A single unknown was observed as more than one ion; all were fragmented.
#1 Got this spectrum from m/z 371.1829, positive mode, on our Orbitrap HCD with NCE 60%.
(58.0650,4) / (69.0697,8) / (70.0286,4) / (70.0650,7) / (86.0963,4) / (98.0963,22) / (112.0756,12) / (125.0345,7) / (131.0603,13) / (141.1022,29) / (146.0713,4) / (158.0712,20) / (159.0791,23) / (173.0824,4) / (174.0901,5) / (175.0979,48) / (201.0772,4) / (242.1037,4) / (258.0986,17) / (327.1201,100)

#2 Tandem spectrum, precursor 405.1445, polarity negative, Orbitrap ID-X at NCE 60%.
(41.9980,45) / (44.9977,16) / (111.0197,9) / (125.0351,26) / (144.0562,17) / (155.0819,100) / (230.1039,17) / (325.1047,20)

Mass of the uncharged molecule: 370.1756 from 371.1829 as [M+H]+, 370.1751 from 405.1445 as [M+Cl]-.
Formula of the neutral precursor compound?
C18H22N6O3
What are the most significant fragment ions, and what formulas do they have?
from the [M+H]+ precursor, 327.1201 C15H15N6O3+, 175.0979 C9H11N4+, 159.0791 C9H9N3+, 141.1022 C7H13N2O+, 98.0963 C6H12N+
Identify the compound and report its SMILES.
CCC1(CC)NC(=O)N(CC(=O)NCc2ccnc(-n3ccnc3)c2)C1=O
